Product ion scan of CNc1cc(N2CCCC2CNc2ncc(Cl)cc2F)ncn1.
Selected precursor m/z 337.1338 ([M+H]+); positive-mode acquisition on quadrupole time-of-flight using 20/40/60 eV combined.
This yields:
81.046:10 108.056:2 109.064:2 135.067:2 137.083:22 149.085:7 159.012:4 163.098:19 185.028:2 191.130:85 337.135:100
CCS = 175.5
